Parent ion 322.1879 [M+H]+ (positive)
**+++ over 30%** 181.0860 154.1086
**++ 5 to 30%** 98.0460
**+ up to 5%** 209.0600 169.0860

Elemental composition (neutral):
C15H23N5O3
Which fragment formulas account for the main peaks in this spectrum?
181.0860 C10H13O3+; 169.0860 C9H13O3+; 154.1086 C6H12N5+; 98.0460 C2H4N5+
Compound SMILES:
CCCCn1nnc(NCc2cc(OC)c(OC)c(OC)c2)n1
MS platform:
Orbitrap ID-X
CE:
NCE 20
